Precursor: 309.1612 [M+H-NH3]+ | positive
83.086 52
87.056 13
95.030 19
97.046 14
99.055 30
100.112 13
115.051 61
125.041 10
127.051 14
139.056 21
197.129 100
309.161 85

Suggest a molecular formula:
C16H24FN3O3
Functional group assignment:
amide, urea, benzene ring, aryl fluoride
Identify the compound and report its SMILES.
CC(NC(N)=O)C(=O)NC(COc1ccccc1F)C(C)(C)C
Compound:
2-(carbamoylamino)-N-[1-(2-fluorophenoxy)-3,3-dimethylbutan-2-yl]propanamide
Instrument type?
Bruker timsTOF Pro 2
Energy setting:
20/40/60 eV combined
Collision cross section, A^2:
172.2
